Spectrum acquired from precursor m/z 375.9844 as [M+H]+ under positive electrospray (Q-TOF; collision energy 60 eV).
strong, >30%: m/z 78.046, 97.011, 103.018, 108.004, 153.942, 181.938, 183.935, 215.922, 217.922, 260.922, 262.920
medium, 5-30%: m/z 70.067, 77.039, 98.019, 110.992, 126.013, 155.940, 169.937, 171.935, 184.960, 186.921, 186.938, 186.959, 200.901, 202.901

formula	C13H14BrNO5S
smiles	CS(=O)(=O)c1cc(C(=O)N2CCCC2C(=O)O)ccc1Br
